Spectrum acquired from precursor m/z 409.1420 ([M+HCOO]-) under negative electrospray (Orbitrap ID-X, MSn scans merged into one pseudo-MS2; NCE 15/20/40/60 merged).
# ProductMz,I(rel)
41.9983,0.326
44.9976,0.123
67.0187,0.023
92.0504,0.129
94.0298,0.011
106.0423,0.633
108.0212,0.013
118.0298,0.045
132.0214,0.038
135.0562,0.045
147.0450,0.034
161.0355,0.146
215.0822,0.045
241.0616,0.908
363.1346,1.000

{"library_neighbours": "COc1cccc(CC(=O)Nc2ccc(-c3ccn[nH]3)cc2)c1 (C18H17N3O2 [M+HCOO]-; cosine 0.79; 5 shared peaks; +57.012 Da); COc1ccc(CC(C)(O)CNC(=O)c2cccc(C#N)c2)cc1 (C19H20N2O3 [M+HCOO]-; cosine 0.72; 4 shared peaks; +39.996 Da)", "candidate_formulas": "C9H23F2N6O5P (+0.6 ppm), C21H20N2O4 (+4.1 ppm), C19H22F2N2OS (+4.7 ppm); 45 CHNOPSFCl formulas within 5 ppm", "formula": "C21H20N2O4", "neutral_losses": "CH2O2 (formic acid from the adduct) to 363.1346", "diagnostic_ions": "41.9983 = cyanate", "smiles": "COc1ccc(CC(=O)Nc2cccc(C(=O)NCc3ccco3)c2)cc1"}
